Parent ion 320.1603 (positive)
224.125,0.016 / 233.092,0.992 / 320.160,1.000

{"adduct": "[M+H]+", "neutral_mass": "319.1532", "formula": "C16H21N3O4", "fragments": "233.092 C12H13N2O3+", "rdbe": "8", "class": "Benzene and substituted derivatives / Benzoic acids and derivatives", "smiles": "Nc1cc(C(=O)N2CCOCC2)cc(C(=O)N2CCOCC2)c1", "instrument": "Orbitrap ID-X", "collision_energy": "NCE 20"}
